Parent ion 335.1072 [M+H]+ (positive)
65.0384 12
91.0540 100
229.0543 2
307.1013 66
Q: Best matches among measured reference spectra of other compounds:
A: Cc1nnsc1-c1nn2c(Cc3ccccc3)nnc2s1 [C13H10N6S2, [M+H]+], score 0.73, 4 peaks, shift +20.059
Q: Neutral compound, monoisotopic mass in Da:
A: 334.1001
Q: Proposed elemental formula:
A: C17H14N6S
Q: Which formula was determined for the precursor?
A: C17H15N6S+
Q: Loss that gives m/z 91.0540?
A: C10H8N6S
Q: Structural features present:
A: benzene ring, thiazole
Q: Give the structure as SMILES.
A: c1ccc(CNc2nc(-c3cccc(-n4cnnn4)c3)cs2)cc1
Q: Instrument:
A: Orbitrap ID-X, MSn scans merged into one pseudo-MS2
Q: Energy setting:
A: merged NCE 15/20/40/60
